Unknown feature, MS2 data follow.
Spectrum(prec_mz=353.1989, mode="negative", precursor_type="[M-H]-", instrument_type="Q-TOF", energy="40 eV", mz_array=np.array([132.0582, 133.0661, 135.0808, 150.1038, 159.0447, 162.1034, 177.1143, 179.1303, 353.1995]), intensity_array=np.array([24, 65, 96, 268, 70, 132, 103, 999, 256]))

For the [M-H]- case the neutral comes to 353.1989 + 1.0073 = 354.2062 Da.
41 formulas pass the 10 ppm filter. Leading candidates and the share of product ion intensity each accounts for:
C13H26N10S -0.2 ppm, 100%
C20H26N4O2 +1.7 ppm, 100%
C15H27ClN8 +4.1 ppm, 100%
C18H25F3N4 +8.6 ppm, 100%
Both C20H26N4O2 and C13H26N10S annotate the same product ions, yet the formula is C20H26N4O2 (+1.7 ppm, RDBE 10).
Peak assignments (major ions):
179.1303 C9H15N4-, loss of C11H10O2
177.1143 C9H13N4-, loss of C11H12O2
162.1034 C9H12N3-, loss of C11H13NO2
159.0447 C10H7O2-, loss of C10H18N4
150.1038 C8H12N3-, loss of C12H13NO2
135.0808 C9H11O-, loss of C11H14N4O
133.0661 C9H9O-, loss of C11H16N4O
Which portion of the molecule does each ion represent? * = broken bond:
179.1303 *N1CCC(c2n[nH]c(CC)n2)CC1
177.1143 *N1CCC(c2n[nH]c(CC)n2)CC1
162.1034 *CCC(CC*)c1n[nH]c(CC)n1
159.0447 *Oc1cccc(C2CC2C(*)=O)c1
These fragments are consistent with 4-(5-ethyl-1H-1,2,4-triazol-3-yl)-1-[2-(3-methoxyphenyl)cyclopropanecarbonyl]piperidine, C20H26N4O2 (n1[nH]c(CC)nc1C1CCN(C(=O)C2CC2c2cccc(OC)c2)CC1).
